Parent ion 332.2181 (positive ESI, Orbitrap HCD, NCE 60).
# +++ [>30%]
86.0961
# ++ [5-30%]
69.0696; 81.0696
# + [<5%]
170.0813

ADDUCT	[M+H]+
FORMULA	C15H29N3O5
FRAGMENTS	86.0961 C5H12N+; 81.0696 C6H9+; 69.0696 C5H9+
SMILES	CNC(=O)C(NC(=O)C(CC(C)C)C(O)C(=O)NO)C(C)(C)C
NAME	Marimastat
